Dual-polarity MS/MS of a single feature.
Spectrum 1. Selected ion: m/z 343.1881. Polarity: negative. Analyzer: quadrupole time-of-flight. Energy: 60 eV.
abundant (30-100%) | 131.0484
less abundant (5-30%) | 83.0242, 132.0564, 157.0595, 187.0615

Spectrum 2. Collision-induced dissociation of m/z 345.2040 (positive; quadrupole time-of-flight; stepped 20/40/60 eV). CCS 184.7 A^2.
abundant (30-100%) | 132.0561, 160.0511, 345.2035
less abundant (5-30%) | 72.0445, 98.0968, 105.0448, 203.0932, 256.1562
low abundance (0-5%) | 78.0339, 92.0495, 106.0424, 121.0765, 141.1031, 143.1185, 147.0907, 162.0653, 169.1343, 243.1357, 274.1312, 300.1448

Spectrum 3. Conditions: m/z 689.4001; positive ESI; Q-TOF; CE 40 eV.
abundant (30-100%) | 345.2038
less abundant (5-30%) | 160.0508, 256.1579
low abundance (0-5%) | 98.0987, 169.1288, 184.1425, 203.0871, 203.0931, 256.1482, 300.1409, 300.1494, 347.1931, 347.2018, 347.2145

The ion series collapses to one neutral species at 344.1954 from 343.1881 as [M-H]-, 344.1967 from 345.2040 as [M+H]+, 344.1964 from 689.4001 as [2M+H]+.
Question: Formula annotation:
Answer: C17H24N6O2
Question: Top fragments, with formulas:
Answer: from the [M-H]- precursor, 187.0615 C9H7N4O-, 132.0564 C7H6N3-, 83.0242 C3H3N2O-
Question: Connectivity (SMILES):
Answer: Cc1[nH]nc2ncc(C(=O)N3CCN(C(=O)N(C)C)CC3(C)C)cc12
